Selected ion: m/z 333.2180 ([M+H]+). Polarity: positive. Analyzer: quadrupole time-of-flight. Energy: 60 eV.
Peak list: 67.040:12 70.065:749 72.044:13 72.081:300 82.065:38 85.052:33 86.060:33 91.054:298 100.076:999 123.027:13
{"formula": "C19H28N2O3", "smiles": "CN1CCOC(C(=O)N2CCC(OCCCc3ccccc3)C2)C1"}
